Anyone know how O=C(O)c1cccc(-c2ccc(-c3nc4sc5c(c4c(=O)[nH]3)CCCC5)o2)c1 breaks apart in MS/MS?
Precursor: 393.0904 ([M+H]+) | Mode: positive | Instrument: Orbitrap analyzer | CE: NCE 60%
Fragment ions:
peak, m/e, intensity
1, 65.038, 14
2, 91.054, 9
3, 115.054, 9
4, 118.065, 8
5, 121.028, 29
6, 125.041, 8
7, 135.026, 9
8, 139.039, 8
9, 149.023, 100
10, 152.016, 7
11, 152.052, 6
12, 159.043, 29
13, 168.044, 8
14, 170.027, 15
15, 180.047, 27
16, 205.043, 9
17, 214.050, 15
18, 223.053, 11
19, 319.090, 13
20, 347.084, 8
